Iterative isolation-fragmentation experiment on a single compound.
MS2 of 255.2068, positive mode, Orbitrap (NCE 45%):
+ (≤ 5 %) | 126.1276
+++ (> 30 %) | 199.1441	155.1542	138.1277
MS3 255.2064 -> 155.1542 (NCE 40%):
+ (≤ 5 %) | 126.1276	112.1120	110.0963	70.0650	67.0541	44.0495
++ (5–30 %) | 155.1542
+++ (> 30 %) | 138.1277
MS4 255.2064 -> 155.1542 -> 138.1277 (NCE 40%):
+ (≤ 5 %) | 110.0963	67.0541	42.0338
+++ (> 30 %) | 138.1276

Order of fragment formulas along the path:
C14H27N2O2+ -(C5H8O2)-> C9H19N2+ -(H3N)-> C9H16N+
1. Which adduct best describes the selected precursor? [M+H]+
2. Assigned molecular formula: C14H26N2O2
3. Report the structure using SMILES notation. CC(C)(C)OC(=O)N1CCC2(CCNCC2)CC1
